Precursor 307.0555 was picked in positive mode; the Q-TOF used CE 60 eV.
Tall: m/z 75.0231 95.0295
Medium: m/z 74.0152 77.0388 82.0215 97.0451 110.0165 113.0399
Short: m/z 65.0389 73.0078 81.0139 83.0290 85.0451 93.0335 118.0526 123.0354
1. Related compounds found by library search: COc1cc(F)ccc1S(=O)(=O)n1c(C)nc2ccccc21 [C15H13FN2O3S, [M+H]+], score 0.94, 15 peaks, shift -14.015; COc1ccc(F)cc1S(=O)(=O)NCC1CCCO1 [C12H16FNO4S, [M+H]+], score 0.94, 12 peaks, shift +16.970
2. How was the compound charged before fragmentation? [M+H]+
3. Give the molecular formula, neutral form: C14H11FN2O3S
4. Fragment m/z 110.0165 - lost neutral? C8H9N2O2S
5. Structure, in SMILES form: COc1cc(F)ccc1S(=O)(=O)n1cnc2ccccc21
